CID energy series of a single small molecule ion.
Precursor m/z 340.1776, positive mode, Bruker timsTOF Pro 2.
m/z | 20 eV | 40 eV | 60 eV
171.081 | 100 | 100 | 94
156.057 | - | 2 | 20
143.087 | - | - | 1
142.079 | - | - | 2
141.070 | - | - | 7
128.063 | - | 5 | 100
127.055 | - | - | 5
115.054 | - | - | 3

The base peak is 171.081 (C12H11O+) when the collision energy is low and 128.063 (C10H8+) when it is high.
Precursor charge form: [M+H]+. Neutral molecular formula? C18H21N5O2. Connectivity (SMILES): COc1ccc2cc(Cn3nnnc3N3CCCOCC3)ccc2c1.
